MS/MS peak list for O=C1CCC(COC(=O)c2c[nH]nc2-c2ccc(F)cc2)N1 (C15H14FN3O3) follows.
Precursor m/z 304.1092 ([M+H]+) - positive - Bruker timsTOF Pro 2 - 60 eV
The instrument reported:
Peak m/z: 74.0149 75.0226 83.0301 95.0292 107.0292 122.0405 133.0452 134.0405 146.0421 148.0200 162.0357 189.0468
Int.: 2 6 3 40 36 12 23 100 4 5 83 27
